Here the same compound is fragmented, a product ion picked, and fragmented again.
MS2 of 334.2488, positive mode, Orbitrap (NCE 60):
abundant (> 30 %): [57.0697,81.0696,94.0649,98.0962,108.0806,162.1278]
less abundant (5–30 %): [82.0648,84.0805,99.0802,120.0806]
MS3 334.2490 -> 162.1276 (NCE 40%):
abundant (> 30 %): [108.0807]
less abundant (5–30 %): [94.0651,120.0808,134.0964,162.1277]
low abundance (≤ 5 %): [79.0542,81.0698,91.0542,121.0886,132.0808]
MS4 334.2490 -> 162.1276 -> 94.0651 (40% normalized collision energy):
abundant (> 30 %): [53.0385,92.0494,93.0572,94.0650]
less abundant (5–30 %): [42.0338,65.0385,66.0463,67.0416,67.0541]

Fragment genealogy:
C19H32N3O2+ -(C8H16N2O2)-> C11H16N+ -(C5H8)-> C6H8N+
ADDUCT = [M+H]+
FORMULA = C19H31N3O2
SMILES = Cn1cccc1C1CCCCCN1C(=O)CNC(=O)CC(C)(C)C
